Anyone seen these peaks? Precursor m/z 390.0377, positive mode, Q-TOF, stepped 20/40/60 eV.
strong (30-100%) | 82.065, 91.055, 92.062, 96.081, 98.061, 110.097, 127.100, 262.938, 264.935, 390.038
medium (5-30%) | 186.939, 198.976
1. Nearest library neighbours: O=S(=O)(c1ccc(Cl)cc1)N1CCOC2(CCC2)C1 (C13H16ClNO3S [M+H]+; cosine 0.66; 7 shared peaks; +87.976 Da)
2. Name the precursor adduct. [M+H]+
3. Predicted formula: C15H20BrNO4S
4. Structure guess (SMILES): CCOc1ccc(S(=O)(=O)N2CCOC3(CCC3)C2)cc1Br
